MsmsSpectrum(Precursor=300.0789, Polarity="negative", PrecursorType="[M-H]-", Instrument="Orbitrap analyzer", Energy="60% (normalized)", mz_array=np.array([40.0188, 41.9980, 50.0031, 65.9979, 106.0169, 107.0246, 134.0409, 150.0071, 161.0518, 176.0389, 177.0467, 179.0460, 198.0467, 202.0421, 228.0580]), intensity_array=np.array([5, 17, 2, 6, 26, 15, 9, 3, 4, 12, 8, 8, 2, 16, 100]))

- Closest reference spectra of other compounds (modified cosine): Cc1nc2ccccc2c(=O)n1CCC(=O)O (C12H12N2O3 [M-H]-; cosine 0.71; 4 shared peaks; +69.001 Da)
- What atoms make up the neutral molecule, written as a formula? C15H12FN3O3
- Write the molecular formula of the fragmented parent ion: C15H11FN3O3-
- Main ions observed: 228.0580 C12H7FN3O-; 41.9980 CNO-
- In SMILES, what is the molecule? CCOC(=O)c1cn2cc(-c3ccc(F)cc3)[nH]c(=O)c2n1
